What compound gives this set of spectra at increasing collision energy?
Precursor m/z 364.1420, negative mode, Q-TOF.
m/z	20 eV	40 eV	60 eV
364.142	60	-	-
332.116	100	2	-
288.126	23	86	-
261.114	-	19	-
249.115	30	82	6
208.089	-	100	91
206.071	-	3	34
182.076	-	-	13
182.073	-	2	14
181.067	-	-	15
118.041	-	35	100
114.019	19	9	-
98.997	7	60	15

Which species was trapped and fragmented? [M-H]-
Which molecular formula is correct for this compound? C19H19N5O3
Output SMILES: COC(=O)CNC(=O)c1cc(C2CC2)nc2c1c(C)nn2-c1ccccn1
